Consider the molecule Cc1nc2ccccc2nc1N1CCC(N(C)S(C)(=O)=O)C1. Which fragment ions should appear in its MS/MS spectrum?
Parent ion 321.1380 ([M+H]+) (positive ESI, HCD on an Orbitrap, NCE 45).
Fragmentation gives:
-----
#1 68.049 5.4
#2 70.065 26.1
#3 83.073 4.8
#4 84.081 20.7
#5 99.091 4.7
#6 143.060 73.0
#7 145.076 20.4
#8 162.058 3.7
#9 172.087 59.5
#10 173.095 22.0
#11 183.092 6.7
#12 184.087 53.1
#13 186.103 4.4
#14 195.092 12.9
#15 198.103 6.0
#16 199.097 4.8
#17 210.103 3.8
#18 212.118 100.0
#19 227.129 6.6
#20 321.138 16.9
-----
